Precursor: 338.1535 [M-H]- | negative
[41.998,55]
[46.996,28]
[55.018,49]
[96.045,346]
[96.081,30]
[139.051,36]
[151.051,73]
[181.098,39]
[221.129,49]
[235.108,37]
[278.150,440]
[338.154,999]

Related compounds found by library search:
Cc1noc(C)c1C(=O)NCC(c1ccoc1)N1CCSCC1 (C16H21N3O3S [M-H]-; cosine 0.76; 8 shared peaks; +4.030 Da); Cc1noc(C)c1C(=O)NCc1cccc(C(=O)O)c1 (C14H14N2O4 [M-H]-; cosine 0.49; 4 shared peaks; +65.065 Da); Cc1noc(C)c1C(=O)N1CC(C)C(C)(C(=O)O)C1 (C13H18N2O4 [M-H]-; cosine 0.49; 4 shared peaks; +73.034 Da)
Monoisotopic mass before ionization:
339.1617
Predicted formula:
C16H25N3O3S
Which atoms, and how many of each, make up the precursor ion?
C16H24N3O3S-
Diagnostic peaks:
41.998 = cyanate
Tentative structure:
c1(C)noc(C)c1C(=O)NCC1(N2CCSCC2)CCOCC1
Instrument:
Orbitrap ID-X
CE:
merged NCE 20/45/60
